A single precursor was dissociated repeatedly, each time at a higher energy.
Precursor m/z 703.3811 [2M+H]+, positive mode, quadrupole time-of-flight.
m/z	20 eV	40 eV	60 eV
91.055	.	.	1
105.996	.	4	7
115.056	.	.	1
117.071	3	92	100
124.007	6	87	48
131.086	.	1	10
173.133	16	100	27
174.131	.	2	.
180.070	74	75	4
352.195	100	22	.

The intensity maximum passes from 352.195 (C19H30NO3S+) at low energy to 117.071 (C9H9+) at high energy.
Fragments	352.195 C19H30NO3S+, 180.070 C6H14NO3S+, 173.133 C13H17+, 131.086 C10H11+, 124.007 C2H6NO3S+, 117.071 C9H9+
Formula	C19H29NO3S
Smiles	CC(C)C1CCc2ccccc2C1NC(=O)CS(=O)(=O)C(C)(C)C
